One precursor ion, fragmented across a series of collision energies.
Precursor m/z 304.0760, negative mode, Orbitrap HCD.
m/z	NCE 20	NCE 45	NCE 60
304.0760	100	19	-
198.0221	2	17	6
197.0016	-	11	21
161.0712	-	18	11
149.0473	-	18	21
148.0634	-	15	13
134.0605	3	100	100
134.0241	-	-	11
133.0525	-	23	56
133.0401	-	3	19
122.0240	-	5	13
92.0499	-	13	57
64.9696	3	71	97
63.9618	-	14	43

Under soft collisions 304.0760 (C14H14N3O3S-) leads; under hard collisions 134.0605 (C8H8NO-) leads.
Adduct: [M-H]-
Fragments: 198.0221 C8H8NO3S-; 197.0016 C7H5N2O3S-; 134.0605 C8H8NO-; 133.0525 C8H7NO-; 92.0499 C6H6N-; 64.9696 HO2S-; 63.9618 O2S-
Formula: C14H15N3O3S
Smiles: CC(=O)Nc1ccc(S(=O)(=O)NCc2cccnc2)cc1
